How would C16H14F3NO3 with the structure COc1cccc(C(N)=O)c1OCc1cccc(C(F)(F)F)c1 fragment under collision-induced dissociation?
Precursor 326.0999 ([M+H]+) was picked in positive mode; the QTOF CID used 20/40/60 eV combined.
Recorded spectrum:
    326.0994;74 <C16H15F3NO3+>
    309.0735;181 <C16H12F3O3+>
    306.0939;150 <C16H14F2NO3+>
    289.0663;24 <C16H11F2O3+>
    286.0876;156 <C16H13FNO3+>
    266.0812;75 <C16H12NO3+>
    266.0559;25 <C14H9F3O2+>
    201.0511;43
    159.0424;999 <C8H6F3+>
    151.0401;336 <C8H7O3+>
    139.0363;38
    137.0606;61
    136.0165;28
    119.0298;54
    109.0457;284
    108.0214;41
Collision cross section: 171.6
